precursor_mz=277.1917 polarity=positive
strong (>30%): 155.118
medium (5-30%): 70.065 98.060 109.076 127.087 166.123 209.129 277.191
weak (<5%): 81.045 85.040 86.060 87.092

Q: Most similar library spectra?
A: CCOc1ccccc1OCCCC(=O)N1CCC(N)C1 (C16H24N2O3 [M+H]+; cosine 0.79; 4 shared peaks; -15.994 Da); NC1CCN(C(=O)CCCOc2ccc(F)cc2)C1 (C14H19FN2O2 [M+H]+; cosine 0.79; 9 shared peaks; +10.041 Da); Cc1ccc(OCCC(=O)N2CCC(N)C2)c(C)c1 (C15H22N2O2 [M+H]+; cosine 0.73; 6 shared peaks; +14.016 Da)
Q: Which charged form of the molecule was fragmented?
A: [M+H]+
Q: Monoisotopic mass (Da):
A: 276.1838
Q: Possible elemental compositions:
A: C9H24N8S (-0.1 ppm), C16H24N2O2 (+2.3 ppm), C14H29O3P (-3.6 ppm); 8 CHNOPSFCl formulas within 10 ppm
Q: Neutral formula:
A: C16H24N2O2
Q: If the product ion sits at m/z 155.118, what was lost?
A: C8H10O
Q: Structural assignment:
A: Cc1ccc(OCCCC(=O)N2CCC(N)C2)cc1C
Q: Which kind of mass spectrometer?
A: Bruker timsTOF Pro 2
Q: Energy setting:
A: stepped 20/40/60 eV
Q: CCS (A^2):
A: 173.0
